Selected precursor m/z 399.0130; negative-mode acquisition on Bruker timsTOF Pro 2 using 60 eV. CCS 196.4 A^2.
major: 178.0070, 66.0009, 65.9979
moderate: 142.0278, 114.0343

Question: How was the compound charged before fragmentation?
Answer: [M-H]-
Question: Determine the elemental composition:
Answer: C18H10ClFN4O2S
Question: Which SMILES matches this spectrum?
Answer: c1cc(-c2nsc(NC(=O)c3cc(-c4ccccc4Cl)on3)n2)ccc1F
